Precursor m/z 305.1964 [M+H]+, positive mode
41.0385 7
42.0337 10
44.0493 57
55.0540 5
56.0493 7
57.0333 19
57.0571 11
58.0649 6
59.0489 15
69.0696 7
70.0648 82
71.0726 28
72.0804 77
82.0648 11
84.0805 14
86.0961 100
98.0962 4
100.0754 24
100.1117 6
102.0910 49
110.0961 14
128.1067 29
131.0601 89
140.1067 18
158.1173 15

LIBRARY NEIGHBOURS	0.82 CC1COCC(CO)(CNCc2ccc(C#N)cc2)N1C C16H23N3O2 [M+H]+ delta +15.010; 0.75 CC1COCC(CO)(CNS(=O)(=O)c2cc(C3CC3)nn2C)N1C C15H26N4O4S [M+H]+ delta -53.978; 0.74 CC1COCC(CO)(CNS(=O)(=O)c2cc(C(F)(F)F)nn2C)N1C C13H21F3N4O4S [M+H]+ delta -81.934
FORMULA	C16H24N4O2
SMILES	CC1COCC(CO)(CNCc2cccc3[nH]ncc23)N1C
INSTRUMENT	Orbitrap ID-X
COLLISION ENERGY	60% (normalized)
